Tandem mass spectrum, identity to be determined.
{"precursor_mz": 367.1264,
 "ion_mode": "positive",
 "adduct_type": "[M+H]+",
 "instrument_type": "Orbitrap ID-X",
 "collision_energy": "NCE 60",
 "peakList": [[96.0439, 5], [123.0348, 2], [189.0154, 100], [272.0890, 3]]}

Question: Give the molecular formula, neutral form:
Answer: C18H17F3N2O3
Question: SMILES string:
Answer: O=C(c1ccc(OC(F)(F)F)cc1)N1CCCC(Oc2ccncc2)C1
Question: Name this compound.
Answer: 4-({1-[4-(trifluoromethoxy)benzoyl]piperidin-3-yl}oxy)pyridine
